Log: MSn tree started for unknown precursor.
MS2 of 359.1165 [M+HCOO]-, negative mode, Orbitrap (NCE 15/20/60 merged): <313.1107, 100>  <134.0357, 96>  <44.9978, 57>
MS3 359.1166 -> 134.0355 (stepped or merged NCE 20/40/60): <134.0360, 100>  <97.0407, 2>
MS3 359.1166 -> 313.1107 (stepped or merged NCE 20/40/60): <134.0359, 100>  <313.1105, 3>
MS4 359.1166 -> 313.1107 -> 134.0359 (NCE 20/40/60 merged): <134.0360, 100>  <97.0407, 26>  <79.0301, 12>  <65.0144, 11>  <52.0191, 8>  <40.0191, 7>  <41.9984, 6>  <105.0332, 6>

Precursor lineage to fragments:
C17H16FN4O4- -(C11H12FNO3)-> C6H4N3O-
C17H16FN4O4- -(CH2O2)-> C16H14FN4O2- -(C10H10FNO)-> C6H4N3O-
1. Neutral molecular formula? C16H15FN4O2
2. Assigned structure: O=C(CCn1ccn2nccc2c1=O)NCc1ccc(F)cc1
